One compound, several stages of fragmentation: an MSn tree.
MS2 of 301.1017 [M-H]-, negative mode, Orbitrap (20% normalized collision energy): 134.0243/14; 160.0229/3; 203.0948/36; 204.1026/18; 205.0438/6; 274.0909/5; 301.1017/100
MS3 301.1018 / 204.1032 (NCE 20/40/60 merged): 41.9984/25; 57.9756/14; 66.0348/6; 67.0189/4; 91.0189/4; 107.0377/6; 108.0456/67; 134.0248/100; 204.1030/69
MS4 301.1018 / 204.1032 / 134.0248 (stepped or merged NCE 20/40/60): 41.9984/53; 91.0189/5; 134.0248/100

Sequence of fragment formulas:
C16H17N2O2S-, minus C4H3NS gives C12H14NO2-, minus C5H10 gives C7H4NO2-
Q: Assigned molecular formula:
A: C16H18N2O2S
Q: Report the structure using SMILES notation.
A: O=C(Nc1cccc(OCc2cscn2)c1)C1CCCC1
